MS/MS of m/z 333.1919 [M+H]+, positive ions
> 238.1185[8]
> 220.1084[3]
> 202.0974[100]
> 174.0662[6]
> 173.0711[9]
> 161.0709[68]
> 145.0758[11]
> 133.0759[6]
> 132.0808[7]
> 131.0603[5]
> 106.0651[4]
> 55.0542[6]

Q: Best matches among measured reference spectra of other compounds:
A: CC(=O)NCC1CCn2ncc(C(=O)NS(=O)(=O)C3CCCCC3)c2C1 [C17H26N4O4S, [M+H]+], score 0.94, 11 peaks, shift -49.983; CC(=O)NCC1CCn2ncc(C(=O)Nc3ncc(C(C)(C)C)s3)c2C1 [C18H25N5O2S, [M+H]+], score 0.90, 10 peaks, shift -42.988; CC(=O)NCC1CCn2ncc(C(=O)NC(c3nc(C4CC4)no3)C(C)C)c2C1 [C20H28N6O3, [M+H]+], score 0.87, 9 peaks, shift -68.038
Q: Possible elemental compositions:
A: C15H26F2N4S (0.0 ppm), C17H24N4O3 (-0.7 ppm), C12H25ClN8O (+1.9 ppm), C16H28O7 (+3.4 ppm), C14H25FN4O4 (-4.1 ppm); 15 CHNOPSFCl formulas within 5 ppm
Q: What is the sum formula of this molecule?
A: C17H24N4O3
Q: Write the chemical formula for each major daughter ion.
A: 202.0974 C11H12N3O+; 174.0662 C9H8N3O+; 173.0711 C10H9N2O+; 161.0709 C9H9N2O+; 145.0758 C9H9N2+; 133.0759 C8H9N2+; 131.0603 C8H7N2+; 55.0542 C4H7+
Q: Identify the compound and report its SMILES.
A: CC(=O)NCC1CCn2ncc(C(=O)N3CCOCC34CC4)c2C1
Q: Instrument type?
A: Orbitrap ID-X
Q: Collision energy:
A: NCE 60
